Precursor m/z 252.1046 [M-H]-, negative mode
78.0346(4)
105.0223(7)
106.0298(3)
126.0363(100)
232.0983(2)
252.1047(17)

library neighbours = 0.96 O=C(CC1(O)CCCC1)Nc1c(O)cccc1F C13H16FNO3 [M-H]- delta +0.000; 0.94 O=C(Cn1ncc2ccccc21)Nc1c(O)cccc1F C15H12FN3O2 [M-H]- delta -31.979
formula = C13H16FNO3
precursor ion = C13H15FNO3-
fragments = 126.0363 C6H5FNO-, 105.0223 C6H3NO-, 78.0346 C5H4N-
groups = amide; phenol; benzene ring; aryl fluoride
name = N-(2-fluoro-6-hydroxyphenyl)-2-(oxan-4-yl)acetamide
smiles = O=C(CC1CCOCC1)Nc1c(O)cccc1F
instrument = Bruker timsTOF Pro 2
collision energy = 20/40/60 eV combined
ccs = 157.2
